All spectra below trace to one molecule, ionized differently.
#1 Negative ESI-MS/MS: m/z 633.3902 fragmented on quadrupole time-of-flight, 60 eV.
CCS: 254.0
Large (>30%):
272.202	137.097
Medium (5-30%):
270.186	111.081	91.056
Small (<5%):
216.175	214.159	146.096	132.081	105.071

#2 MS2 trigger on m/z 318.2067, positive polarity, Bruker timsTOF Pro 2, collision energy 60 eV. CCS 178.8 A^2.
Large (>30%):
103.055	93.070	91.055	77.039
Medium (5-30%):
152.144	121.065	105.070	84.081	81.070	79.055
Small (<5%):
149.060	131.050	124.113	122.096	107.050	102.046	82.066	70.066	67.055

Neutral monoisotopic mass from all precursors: 317.1987 from 633.3902 as [2M-H]-, 317.1994 from 318.2067 as [M+H]+.
FORMULA: C19H27NO3
FRAGMENTS: from the [2M-H]- precursor, 272.202 C18H26NO-; 270.186 C18H24NO-; 137.097 C9H13O-; 111.081 C7H11O-; 91.056 C7H7-
SMILES: Cc1ccccc1C(C(=O)O)N1CCC(O)C(C2CCCC2)C1
NAME: rac-2-[(3R,4R)-3-cyclopentyl-4-hydroxypiperidin-1-yl]-2-(2-methylphenyl)acetic acid
